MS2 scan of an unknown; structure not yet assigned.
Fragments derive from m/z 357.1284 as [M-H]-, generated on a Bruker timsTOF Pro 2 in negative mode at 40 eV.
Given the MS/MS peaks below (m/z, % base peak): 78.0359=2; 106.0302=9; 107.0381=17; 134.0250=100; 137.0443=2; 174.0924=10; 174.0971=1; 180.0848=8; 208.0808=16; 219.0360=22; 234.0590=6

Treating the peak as [M-H]- leaves a neutral of 357.1284 + 1.0073 = 358.1357 Da.
formula_candidates=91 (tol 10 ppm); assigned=C19H22N2O3S; error=+1.6 ppm; rdbe=10
Assigned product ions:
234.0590 C12H12NO2S-, loss of C7H9NO
219.0360 C11H9NO2S-, loss of C8H12NO
208.0808 C11H14NOS-, loss of C8H7NO2
180.0848 C10H14NS-, loss of C9H7NO3
134.0250 C7H4NO2-, loss of C12H17NOS
107.0381 C6H5NO-, loss of C13H16NO2S
106.0302 C6H4NO-, loss of C13H17NO2S
Bond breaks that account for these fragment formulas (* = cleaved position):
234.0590 *C(=O)CN(C)C(=O)c1csc2c1CCCC2
219.0360 *C(=O)CN(*)C(=O)c1csc2c1CCCC2
208.0808 *CN(C)C(=O)c1csc2c1CCCC2
134.0250 *Oc1ccc(NC(*)=O)cc1
ID: C1CCc2c(C(=O)N(C)CC(=O)Nc3ccc(OC)cc3)csc2C1  FORMULA: C19H22N2O3S
